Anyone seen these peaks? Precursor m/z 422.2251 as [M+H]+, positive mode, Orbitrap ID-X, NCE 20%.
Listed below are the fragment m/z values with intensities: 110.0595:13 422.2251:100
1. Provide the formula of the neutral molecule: C22H29F2N3O3
2. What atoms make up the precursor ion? C22H30F2N3O3+
3. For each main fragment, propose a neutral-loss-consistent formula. 110.0595 C6H8NO+
4. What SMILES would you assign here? O=C1CC(NC(=O)C2(c3ccc(F)cc3F)CCCC2)CN1CCN1CCOCC1
